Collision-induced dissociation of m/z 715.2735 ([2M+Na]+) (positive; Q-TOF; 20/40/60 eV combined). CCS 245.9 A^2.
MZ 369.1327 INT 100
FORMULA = C20H18N4O2
PRECURSOR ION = C40H36N8NaO4+
FRAGMENTS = 369.1327 C20H18N4NaO2+
